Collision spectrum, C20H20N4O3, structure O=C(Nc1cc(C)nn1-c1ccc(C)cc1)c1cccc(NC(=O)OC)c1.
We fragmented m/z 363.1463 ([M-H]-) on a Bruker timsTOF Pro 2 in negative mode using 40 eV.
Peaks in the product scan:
331.121 100 C19H15N4O2-
118.030 20 C7H4NO-
212.083 12 C12H10N3O-
288.114 7 C18H14N3O-
363.145 4 C20H19N4O3-
150.057 4 C8H8NO2-
Ion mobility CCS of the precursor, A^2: 196.4
